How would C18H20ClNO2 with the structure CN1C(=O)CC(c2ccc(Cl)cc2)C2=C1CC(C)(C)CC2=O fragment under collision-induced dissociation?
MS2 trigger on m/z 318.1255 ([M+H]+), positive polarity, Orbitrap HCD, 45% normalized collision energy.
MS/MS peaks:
206.1174  999, 83.0490  160, 150.0547  149, 180.1018  105, 276.1148  101, 125.0151  82, 178.1225  46, 318.1252  34
